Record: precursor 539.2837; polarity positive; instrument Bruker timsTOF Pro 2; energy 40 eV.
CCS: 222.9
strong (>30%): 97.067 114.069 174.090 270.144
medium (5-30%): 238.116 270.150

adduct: [2M+H]+
formula: C12H19N3O4
smiles: COCc1nn(CCNC(=O)C2CCCC2)c(=O)o1
